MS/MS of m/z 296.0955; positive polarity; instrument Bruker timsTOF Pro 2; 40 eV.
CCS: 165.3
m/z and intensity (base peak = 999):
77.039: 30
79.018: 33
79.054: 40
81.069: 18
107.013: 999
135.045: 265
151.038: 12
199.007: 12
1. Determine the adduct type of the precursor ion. [M+H-H2O]+
2. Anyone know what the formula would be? C14H19NO5S
3. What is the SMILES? C1CCC(O)C1CNS(=O)(=O)c1cccc2c1OCCO2
